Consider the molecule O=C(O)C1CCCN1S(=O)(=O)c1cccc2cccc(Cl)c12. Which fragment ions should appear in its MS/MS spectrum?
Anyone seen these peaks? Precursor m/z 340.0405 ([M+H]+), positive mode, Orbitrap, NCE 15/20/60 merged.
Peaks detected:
Abundant (30-100%): 179.026,189.021,224.977,294.035 | Less abundant (5-30%): 70.065,126.046,143.049,161.015,340.041 | Low abundance (0-5%): 144.057,150.022
